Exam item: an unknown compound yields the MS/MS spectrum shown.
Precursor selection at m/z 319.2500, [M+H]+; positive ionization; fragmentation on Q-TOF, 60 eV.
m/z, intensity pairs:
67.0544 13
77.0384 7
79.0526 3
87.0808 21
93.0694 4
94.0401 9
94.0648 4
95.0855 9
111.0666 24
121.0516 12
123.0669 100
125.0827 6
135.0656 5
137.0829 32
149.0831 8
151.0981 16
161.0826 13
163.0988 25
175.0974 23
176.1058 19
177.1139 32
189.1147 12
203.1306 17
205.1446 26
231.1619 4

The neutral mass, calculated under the [M+H]+ assumption, is 319.2500 - 1.0073 = 318.2427 Da.
10 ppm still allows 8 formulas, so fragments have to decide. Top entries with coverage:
C15H31FN4O2 -1.2 ppm, 35%
C18H30N4O +2.4 ppm, 100%
C16H35N2O2P -2.8 ppm, 85%
C17H35ClN2O -3.4 ppm, 74%
C17H34O5 +6.6 ppm, 58%
Under C18H30N4O, m/z 135.0656 reads as C6H7N4+; under C16H35N2O2P it has no valid formula.
Note: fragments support C18H30N4O best. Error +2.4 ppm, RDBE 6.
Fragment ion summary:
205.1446 C11H17N4+, loss of C7H14O
203.1306 C11H15N4+, loss of C7H16O
177.1139 C9H13N4+, loss of C9H18O
175.0974 C9H11N4+, loss of C9H20O
163.0988 C8H11N4+, loss of C10H20O
151.0981 C7H11N4+, loss of C11H20O
137.0829 C6H9N4+, loss of C12H22O
87.0808 C5H11O+, loss of C13H20N4
67.0544 C5H7+, loss of C13H24N4O
Candidate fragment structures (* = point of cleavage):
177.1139 *c1nnc(N2CCCC3(CC3)C2)n1*
175.0974 *c1nnc(N2CCCC3(CC3)C2)n1*
87.0808 *CC(CC)OC
Confirmed: CCC(Cn1c(C2CCC2)nnc1N1CCCC2(CC2)C1)OC (C18H30N4O).
